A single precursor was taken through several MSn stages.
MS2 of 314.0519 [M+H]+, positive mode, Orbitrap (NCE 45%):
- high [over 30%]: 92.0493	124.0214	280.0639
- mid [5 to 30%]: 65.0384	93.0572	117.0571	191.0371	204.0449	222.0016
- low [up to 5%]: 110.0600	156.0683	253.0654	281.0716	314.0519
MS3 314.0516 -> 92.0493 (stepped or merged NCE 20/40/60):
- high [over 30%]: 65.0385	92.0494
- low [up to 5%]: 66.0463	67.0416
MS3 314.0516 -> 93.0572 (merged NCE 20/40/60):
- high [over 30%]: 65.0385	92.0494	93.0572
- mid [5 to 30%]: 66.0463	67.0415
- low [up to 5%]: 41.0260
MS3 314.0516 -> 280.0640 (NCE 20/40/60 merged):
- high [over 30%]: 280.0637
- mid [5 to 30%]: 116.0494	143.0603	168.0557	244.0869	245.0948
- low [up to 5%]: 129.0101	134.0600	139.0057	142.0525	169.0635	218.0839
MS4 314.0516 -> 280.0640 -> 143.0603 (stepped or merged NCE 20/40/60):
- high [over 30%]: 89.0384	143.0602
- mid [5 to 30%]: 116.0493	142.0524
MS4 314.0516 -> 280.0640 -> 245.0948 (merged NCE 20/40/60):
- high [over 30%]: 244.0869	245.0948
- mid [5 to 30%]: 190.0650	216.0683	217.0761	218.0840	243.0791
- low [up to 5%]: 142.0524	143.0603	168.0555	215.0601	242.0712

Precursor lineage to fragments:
C16H13ClN3S+ -(C10H7ClN2S)-> C6H6N+
C16H13ClN3S+ -(C10H6ClN2S)-> C6H7N+
C16H13ClN3S+ -(H2S)-> C16H11ClN3+ -(Cl)-> C16H11N3+
{"formula": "C16H12ClN3S", "smiles": "Clc1ccc(-c2ccc(SCc3cccnc3)nn2)cc1"}
